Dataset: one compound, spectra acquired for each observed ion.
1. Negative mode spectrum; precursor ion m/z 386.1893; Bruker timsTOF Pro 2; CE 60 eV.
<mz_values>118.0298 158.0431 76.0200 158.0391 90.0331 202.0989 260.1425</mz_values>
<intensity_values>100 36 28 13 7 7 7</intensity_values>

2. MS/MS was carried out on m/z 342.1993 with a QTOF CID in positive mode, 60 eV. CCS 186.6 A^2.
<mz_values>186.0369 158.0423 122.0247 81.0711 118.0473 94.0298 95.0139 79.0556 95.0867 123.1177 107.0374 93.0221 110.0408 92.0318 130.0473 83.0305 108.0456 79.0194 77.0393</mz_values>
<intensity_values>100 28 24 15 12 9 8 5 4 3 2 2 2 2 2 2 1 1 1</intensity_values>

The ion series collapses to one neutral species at 341.1911 from 386.1893 as [M+HCOO]-; 341.1920 from 342.1993 as [M+H]+.
{"formula": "C17H25F2N3O2", "fragments": "from the [M+H]+ precursor, 186.0369 C8H6F2NO2+, 158.0423 C7H6F2NO+, 122.0247 C6H4NO2+, 95.0867 C7H11+, 81.0711 C6H9+", "smiles": "CC1(C)CC(NC(=O)c2ccc(OCC(F)F)nc2)CC(C)(C)N1"}
